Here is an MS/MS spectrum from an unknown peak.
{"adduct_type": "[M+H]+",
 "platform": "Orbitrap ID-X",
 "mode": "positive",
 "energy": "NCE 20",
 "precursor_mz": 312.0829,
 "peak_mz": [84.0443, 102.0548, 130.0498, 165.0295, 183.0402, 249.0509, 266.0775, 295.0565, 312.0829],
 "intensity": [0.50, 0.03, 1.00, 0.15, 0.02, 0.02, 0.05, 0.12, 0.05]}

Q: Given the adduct [M+H]+, what is the neutral mass? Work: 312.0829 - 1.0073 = 311.0756 Da.
Searched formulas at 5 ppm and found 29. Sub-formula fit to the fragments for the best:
C11H19FNO4PS -0.1 ppm, 100%
C12H19ClFNO3S -0.6 ppm, 92%
C12H13N3O7 +0.9 ppm, 100%
C10H15F2N3O4S +1.6 ppm, 100%
C13H9N7O3 -3.4 ppm, 89%
Tied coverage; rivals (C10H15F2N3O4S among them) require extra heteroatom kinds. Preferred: C12H13N3O7, +0.9 ppm, RDBE 8.
Fragment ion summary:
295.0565 C12H11N2O7+, loss of ammonia (H3N)
266.0775 C11H12N3O5+, loss of formic acid (or H2O + CO) (CH2O2)
165.0295 C7H5N2O3+, loss of C5H9NO4
130.0498 C5H8NO3+, loss of C7H6N2O4
102.0548 C4H8NO2+, loss of C8H6N2O5
84.0443 C4H6NO+, loss of C8H8N2O6
Taken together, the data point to NC(CCC(=O)Nc1ccc([N+](=O)[O-])c(C(=O)O)c1)C(=O)O (C12H13N3O7).
